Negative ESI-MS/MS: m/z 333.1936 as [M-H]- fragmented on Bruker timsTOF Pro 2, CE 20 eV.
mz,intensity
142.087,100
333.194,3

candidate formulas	C17H26N4O3 (+1.2 ppm), C15H28F2N4S (+1.8 ppm), C13H22N10O (+9.2 ppm), C17H31FO3S (+9.2 ppm), C12H24F2N8O (-9.7 ppm); 20 CHNOPSFCl formulas within 10 ppm
formula	C17H26N4O3
precursor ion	C17H25N4O3-
smiles	Cc1cn2c(n1)C(CNC(=O)N1CC(C)CC(C(=O)O)C1)CCC2
